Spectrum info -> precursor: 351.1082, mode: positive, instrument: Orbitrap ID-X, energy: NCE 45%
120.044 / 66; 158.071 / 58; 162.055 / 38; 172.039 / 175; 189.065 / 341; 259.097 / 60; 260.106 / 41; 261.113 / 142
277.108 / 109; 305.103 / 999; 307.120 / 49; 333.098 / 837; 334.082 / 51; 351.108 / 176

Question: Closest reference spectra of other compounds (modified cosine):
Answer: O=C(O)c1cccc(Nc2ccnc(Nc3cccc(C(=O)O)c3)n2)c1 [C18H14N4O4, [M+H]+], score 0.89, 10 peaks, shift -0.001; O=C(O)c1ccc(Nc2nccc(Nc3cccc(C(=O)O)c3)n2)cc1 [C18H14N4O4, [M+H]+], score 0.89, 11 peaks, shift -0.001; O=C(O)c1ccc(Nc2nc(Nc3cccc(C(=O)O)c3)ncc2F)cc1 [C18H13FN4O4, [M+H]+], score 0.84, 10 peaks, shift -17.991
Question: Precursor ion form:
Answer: [M+H]+
Question: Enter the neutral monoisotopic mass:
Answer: 350.1015
Question: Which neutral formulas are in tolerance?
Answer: C12H15N8O3P (+1.3 ppm), C18H14N4O4 (-1.7 ppm), C12H19ClF4N2O3 (-3.2 ppm); 51 CHNOPSFCl formulas within 5 ppm
Question: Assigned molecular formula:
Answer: C18H14N4O4
Question: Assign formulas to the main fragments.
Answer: 334.082 C18H12N3O4+, 333.098 C18H13N4O3+, 305.103 C17H13N4O2+, 277.108 C16H13N4O+, 261.113 C16H13N4+, 120.044 C7H6NO+
Question: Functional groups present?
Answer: carboxylic acid, aniline nitrogen, benzene ring, pyrimidine
Question: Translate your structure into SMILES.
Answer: O=C(O)c1ccc(Nc2ccnc(Nc3cccc(C(=O)O)c3)n2)cc1
